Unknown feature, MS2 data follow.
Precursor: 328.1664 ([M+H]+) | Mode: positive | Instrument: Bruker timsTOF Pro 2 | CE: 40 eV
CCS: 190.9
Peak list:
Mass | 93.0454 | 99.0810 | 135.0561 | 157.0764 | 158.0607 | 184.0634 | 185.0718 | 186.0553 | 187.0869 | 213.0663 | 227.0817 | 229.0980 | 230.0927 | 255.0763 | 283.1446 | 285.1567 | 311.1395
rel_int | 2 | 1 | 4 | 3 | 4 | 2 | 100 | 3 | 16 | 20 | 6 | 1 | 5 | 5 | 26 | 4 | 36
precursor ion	C18H22N3O3+
formula	C18H21N3O3
rdbe	10
smiles	CC(C)(C)CC(=O)Nc1ccc(Oc2cccc(C(N)=O)c2)nc1
name	3-{[5-(3,3-dimethylbutanamido)pyridin-2-yl]oxy}benzamide
